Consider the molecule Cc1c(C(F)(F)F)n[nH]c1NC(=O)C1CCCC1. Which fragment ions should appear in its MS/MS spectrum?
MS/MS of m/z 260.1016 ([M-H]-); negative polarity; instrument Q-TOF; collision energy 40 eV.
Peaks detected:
**high** 124.032 [C5H3FN3-],144.038 [C5H4F2N3-],164.044 [C5H5F3N3-]
**mid** 76.019,96.025
**low** 260.101 [C11H13F3N3O-]
